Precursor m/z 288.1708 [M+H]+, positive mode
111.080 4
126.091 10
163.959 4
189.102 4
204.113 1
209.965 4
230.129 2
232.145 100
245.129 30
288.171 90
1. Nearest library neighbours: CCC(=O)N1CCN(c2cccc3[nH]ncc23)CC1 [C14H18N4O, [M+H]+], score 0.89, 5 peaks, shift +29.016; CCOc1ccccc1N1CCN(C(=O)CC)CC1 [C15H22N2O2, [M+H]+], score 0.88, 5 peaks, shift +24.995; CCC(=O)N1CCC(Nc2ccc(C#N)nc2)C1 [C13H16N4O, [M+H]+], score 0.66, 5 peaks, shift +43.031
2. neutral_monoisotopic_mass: 287.1634
3. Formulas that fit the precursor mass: C16H21N3O2 (+0.5 ppm), C9H21N9S (-1.9 ppm), C11H24F3N3S (-2.7 ppm), C13H22FN3O3 (-3.5 ppm); 8 CHNOPSFCl formulas within 5 ppm
4. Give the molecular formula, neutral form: C16H21N3O2
5. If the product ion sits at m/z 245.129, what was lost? C2H5N
6. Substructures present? amide, tertiary amine, nitrile, benzene ring, piperazine
7. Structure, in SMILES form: c1ccc(OCCN2CCN(C(=O)CC)CC2)c(C#N)c1
8. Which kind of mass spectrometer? Orbitrap ID-X
9. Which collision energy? 20% (normalized)
